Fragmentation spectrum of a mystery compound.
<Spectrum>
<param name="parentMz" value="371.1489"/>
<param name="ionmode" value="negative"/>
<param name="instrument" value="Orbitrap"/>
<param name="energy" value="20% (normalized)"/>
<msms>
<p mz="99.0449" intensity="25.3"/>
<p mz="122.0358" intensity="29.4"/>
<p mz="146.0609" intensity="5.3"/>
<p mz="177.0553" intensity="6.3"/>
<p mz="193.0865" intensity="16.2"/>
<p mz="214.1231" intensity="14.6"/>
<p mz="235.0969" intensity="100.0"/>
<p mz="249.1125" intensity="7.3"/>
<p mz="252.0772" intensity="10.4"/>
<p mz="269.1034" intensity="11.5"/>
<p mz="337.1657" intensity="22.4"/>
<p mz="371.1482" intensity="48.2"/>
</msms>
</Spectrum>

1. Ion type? [M-H]-
2. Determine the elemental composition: C21H24O6
3. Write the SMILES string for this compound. COc1cc(CCC(=O)CC(=O)CCc2ccc(O)c(OC)c2)ccc1O
4. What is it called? Tetrahydrocurcumin
